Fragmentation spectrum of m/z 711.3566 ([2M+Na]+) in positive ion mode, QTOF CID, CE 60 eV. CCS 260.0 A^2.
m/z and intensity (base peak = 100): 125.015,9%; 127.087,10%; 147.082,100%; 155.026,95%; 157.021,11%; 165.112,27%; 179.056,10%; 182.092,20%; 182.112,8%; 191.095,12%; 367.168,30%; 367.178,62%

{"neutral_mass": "344.1848", "fragments": "182.092 C8H12N3O2+, 179.056 C7H7N4O2+, 147.082 C10H11O+, 127.087 C6H11N2O+", "formula": "C18H24N4O3", "rdbe": "9", "name": "3-(4-methoxy-2,3-dihydro-1H-inden-1-yl)-1-{2-[3-(propan-2-yl)-1,2,4-oxadiazol-5-yl]ethyl}urea", "smiles": "COc1cccc2c1CCC2NC(=O)NCCc1nc(C(C)C)no1"}
